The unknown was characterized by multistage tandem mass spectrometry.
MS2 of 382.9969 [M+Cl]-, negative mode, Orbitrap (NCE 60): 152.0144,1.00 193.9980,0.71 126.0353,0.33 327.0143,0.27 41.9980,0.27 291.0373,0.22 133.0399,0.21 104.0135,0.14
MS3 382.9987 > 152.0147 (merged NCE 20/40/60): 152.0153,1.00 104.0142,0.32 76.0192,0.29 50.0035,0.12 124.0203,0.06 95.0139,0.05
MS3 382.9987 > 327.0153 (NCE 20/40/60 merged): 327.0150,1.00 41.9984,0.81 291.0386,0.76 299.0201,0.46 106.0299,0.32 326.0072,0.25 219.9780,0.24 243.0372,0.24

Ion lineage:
C14H9Cl2F4N2O2- -(ClFH2)-> C14H7ClF3N2O2-
formula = C14H9ClF4N2O2
smiles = O=C(Nc1ccc(Cl)c(C(F)(F)F)c1)Nc1ccc(O)cc1F
